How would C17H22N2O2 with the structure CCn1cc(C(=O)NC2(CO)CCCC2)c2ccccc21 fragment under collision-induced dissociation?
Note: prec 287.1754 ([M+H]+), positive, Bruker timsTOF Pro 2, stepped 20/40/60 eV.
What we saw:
Dominant [above 30% of base peak]:
172.076 [C11H10NO+]
Intermediate [5-30%]:
116.050 [C8H6N+]	117.059 [C8H7N+]	118.066 [C8H8N+]	144.045 [C9H6NO+]	146.097 [C10H12N+]
Minor [below 5%]:
89.039	129.058 [C9H7N+]
